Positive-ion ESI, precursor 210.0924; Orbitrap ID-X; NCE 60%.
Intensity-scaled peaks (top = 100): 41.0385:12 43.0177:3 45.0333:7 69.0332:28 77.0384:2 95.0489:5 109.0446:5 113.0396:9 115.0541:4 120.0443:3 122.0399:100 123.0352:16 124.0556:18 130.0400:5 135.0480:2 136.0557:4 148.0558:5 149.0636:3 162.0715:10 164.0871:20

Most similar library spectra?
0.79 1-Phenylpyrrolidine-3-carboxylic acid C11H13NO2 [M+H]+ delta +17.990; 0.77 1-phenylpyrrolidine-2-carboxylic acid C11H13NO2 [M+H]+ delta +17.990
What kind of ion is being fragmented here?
[M+H]+
Formulas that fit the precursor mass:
C11H12FNO2 (-0.4 ppm), C6H13ClFN5 (+3.7 ppm)
What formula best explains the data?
C11H12FNO2
Precursor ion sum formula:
C11H13FNO2+
Major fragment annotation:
164.0871 C10H11FN+, 162.0715 C10H9FN+, 124.0556 C7H7FN+, 122.0399 C7H5FN+, 109.0446 C7H6F+, 69.0332 C4H5O+, 45.0333 C2H5O+, 41.0385 C3H5+
What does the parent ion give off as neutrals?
CH2O2 (formic acid (or H2O + CO)) to 164.0871
Annotated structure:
O=C(O)C1CCN(c2ccccc2F)C1
